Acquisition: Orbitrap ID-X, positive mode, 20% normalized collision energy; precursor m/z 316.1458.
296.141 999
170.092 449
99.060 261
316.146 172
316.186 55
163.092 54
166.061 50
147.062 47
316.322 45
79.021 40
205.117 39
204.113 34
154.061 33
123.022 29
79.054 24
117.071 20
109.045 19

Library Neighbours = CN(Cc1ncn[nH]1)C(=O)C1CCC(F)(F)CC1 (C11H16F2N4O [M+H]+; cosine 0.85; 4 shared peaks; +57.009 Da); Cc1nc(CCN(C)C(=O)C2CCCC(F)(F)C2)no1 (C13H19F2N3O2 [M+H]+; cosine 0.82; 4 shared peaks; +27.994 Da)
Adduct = [M+H]+
Formula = C14H19F2N3O3
Fragments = 296.141 C14H19FN3O3+, 204.113 C11H14N3O+, 170.092 C7H12N3O2+, 166.061 C7H8N3O2+, 154.061 C6H8N3O2+, 147.062 C7H9F2O+, 99.060 C6H8F+
Groups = amide, imide, urea, piperidine
Smiles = O=C1NC(=O)C2(CCCN(C(=O)C3CCC(F)(F)CC3)C2)N1
